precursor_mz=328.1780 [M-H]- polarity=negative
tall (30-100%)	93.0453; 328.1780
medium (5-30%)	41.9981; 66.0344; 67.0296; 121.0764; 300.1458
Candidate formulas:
C17H23N5O2 (+0.3 ppm), C9H27N7O4S (+2.3 ppm), C12H24ClN9 (+2.9 ppm), C12H23F4N5O (+4.3 ppm); 13 CHNOPSFCl formulas within 5 ppm
From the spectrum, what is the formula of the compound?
C17H23N5O2
Is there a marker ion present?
41.9981 = cyanate
Functional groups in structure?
amide, alcohol, pyrazole
Proposed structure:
O=C(NC1CC(Cn2cccn2)CC1O)c1[nH]ncc1C1CCC1
MS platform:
Orbitrap ID-X
Energy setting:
NCE 20/45/60 merged
